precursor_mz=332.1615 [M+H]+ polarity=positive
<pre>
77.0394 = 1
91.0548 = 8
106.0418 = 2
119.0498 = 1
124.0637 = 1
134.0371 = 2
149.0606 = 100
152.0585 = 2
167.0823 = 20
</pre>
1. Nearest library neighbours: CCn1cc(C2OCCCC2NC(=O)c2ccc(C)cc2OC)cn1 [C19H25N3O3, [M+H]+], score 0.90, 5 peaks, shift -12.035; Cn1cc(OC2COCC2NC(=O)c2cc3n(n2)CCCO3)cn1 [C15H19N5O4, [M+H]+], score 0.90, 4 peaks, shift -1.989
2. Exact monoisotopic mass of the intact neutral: 331.1532
3. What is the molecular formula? C17H21N3O4
4. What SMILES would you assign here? COc1cc(C)ccc1C(=O)NC(C)(C)c1ncc(OC)c(=O)[nH]1
5. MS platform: Bruker timsTOF Pro 2
6. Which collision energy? 40 eV
7. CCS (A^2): 182.0
